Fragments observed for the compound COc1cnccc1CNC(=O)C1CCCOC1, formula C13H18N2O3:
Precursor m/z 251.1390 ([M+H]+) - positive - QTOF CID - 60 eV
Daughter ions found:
80.0504 ... 46%; 93.0576 ... 27%; 95.0371 ... 68%; 107.0607 ... 31%; 108.0449 ... 41%; 110.0605 ... 100%; 122.0607 ... 71%; 123.0566 ... 86%
